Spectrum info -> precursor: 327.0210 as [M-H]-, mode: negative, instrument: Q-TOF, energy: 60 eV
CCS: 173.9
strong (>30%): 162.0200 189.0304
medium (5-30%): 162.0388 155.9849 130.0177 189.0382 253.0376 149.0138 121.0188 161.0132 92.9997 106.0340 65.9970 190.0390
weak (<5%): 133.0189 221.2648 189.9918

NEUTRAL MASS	328.0285
PRECURSOR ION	C13H12ClN2O4S-
FRAGMENTS	253.0376 C11H10ClN2O3-, 189.0304 C9H5N2O3-, 162.0200 C8H4NO3-, 155.9849 C6H3ClNO2-, 92.9997 C5HO2-
FORMULA	C13H13ClN2O4S
RDBE	8
GROUPS	amide, lactam, thioether, benzene ring, aryl chloride
SMILES	O=C(CN1CSCC1=O)Nc1cc2c(cc1Cl)OCCO2
